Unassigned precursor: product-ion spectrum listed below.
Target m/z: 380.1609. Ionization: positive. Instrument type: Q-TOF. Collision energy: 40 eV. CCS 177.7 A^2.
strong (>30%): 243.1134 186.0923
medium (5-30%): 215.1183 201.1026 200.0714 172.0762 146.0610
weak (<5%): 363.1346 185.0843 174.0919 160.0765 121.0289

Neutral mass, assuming [M+H]+: 380.1609 - 1.0073 = 379.1536 Da.
Filtering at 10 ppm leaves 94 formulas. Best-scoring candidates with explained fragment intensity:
C14H21N9O2S -0.7 ppm, 99%
C21H21N3O4 +1.1 ppm, 100%
C11H19F2N9O4 +2.2 ppm, 100%
C16H22ClN7O2 +3.4 ppm, 100%
C15H22N7O3P +3.8 ppm, 100%
Rather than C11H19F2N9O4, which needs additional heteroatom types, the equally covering C21H21N3O4 is selected (+1.1 ppm, RDBE 13).
Can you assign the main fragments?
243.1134 C14H15N2O2+, loss of C7H7NO2
215.1183 C13H15N2O+, loss of C8H7NO3
200.0714 C12H10NO2+, loss of C9H12N2O2
186.0923 C12H12NO+, loss of C9H10N2O3
146.0610 C9H8NO+, loss of C12H14N2O3
Formula C21H21N3O4 - structure NC(=O)c1ccc(OCC(=O)N2CCCC(c3nc4ccccc4o3)C2)cc1.
Similar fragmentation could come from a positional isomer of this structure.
